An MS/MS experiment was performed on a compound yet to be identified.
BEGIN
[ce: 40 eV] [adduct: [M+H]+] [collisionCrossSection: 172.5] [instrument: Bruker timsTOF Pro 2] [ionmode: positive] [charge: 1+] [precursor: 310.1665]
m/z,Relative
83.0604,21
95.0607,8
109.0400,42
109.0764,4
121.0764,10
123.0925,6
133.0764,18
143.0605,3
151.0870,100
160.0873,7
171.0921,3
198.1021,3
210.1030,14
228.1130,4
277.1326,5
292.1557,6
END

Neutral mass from [M+H]+: 310.1665 - 1.0073 = 309.1592 Da.
20 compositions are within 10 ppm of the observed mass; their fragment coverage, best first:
C17H19N5O +0.9 ppm, 99%
C14H20FN5O2 -2.8 ppm, 87%
C15H24N3O2P -4.5 ppm, 87%
C16H24ClN3O -5.1 ppm, 85%
C17H19N5O explains the most fragment signal, so it is taken as the formula (+0.9 ppm, 11 rings plus double bonds).
With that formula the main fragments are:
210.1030 C13H12N3+, loss of C4H8N2O
151.0870 C8H11N2O+, loss of C9H9N3
133.0764 C8H9N2+, loss of C9H11N3O
121.0764 C7H9N2+, loss of C10H11N3O
109.0400 C5H5N2O+, loss of C12H15N3
95.0607 C5H7N2+, loss of C12H13N3O
83.0604 C4H7N2+, loss of C13H13N3O
Fragments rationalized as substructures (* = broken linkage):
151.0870 *C1CCOC1c1nccn1C
109.0400 *OC(*)c1nccn1C
95.0607 *C(*)c1nccn1C
83.0604 *c1nccn1C
Identified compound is 8-methyl-N-[(2S,3S)-2-(1-methyl-1H-imidazol-2-yl)oxolan-3-yl]quinazolin-4-amine; C17H19N5O; C1(Nc2ncnc3c(C)cccc23)CCOC1c1nccn1C
